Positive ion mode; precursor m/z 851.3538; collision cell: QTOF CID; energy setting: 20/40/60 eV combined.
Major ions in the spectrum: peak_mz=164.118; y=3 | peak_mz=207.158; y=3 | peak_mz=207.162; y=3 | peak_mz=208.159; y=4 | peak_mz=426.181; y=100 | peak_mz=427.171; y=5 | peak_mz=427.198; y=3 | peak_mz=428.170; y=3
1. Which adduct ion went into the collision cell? [2M+H]+
2. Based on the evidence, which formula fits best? C21H24ClN7O
3. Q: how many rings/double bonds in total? 13
4. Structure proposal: CC1c2nnc(C3CCCC3)n2CCN1C(=O)Nc1cnn(-c2ccccc2Cl)c1
